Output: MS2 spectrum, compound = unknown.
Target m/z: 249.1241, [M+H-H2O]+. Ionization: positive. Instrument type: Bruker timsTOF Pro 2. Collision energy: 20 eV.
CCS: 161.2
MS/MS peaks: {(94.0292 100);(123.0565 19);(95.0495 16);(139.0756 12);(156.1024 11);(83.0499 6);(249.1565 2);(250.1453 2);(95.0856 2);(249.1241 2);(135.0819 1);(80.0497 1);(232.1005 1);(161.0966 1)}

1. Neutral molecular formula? C13H18N2O4
2. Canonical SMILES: O=C(NCC(C(=O)O)C1CCOCC1)c1ccc[nH]1
